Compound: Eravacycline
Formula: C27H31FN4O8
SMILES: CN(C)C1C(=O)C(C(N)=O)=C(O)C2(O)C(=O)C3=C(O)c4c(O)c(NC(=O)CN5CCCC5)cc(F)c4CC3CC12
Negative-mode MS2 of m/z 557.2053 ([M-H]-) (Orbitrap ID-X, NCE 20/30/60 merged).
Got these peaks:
[472.188,100], [540.178,62], [387.134,59], [557.205,48], [276.067,41]
